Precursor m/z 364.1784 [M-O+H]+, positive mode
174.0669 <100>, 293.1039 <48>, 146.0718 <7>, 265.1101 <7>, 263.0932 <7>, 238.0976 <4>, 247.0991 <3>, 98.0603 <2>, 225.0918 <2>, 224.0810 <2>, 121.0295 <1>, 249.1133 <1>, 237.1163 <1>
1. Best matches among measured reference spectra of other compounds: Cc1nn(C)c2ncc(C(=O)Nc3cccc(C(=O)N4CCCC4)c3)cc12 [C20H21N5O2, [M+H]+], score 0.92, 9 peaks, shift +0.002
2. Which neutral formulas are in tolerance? C17H22FN5O4 (+1.2 ppm), C17H25N5O3S (-4.7 ppm), C17H23ClFN7 (-7.2 ppm), C13H24F2N7O2P (-9.7 ppm), C10H22ClF4N9 (+9.9 ppm); 75 CHNOPSFCl formulas within 10 ppm
3. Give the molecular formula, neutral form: C17H25N5O3S
4. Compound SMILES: CNCC1CCN(S(=O)(=O)c2ccc(OCc3ncnn3C)cc2)CC1
5. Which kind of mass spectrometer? Bruker timsTOF Pro 2
6. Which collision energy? 40 eV
7. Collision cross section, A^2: 199.3
